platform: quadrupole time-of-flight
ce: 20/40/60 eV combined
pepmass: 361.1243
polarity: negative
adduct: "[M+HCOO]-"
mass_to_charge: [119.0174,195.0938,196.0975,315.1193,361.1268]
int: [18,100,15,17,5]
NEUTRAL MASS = 316.1257
FORMULA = C14H21FN2O3S
NAME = 1-[2-(4-fluoro-2-methylphenyl)ethyl]-3-(1-methanesulfonylpropan-2-yl)urea
SMILES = Cc1cc(F)ccc1CCNC(=O)NC(C)CS(C)(=O)=O
